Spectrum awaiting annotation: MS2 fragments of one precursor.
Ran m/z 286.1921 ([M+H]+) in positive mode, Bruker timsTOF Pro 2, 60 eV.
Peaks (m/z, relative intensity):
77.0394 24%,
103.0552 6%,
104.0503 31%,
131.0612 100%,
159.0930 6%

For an [M+H]+ ion, the uncharged species has mass 286.1921 - 1.0073 = 285.1848 Da.
Even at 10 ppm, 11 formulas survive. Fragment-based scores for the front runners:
C14H24FN3O2 -1.5 ppm, 14%
C17H23N3O +2.5 ppm, 100%
C15H28NO2P -3.3 ppm, 14%
C10H20FN9 +7.9 ppm, 36%
The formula C17H23N3O best accounts for the observed fragments, at +2.5 ppm and RDBE 8.
Assign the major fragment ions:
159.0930 C10H11N2+, loss of C7H13NO
131.0612 C8H7N2+, loss of C9H17NO
77.0394 C6H5+, loss of C11H19N3O; phenyl
Best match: C1CC2(CCO2)CCN1Cc1nn(CC)c2ccccc12 [C17H23N3O]
